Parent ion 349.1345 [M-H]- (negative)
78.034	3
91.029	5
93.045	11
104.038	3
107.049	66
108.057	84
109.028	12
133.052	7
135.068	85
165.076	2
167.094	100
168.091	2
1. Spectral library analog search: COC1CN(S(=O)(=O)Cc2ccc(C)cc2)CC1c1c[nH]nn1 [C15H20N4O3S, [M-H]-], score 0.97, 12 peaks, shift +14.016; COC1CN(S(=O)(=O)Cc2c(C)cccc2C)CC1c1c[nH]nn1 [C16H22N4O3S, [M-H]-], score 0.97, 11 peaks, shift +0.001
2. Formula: C16H22N4O3S
3. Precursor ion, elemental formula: C16H21N4O3S-
4. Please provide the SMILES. COC1CN(S(=O)(=O)Cc2ccc(C)c(C)c2)CC1c1c[nH]nn1
5. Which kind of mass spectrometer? Bruker timsTOF Pro 2
6. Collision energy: 60 eV
7. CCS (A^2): 179.5
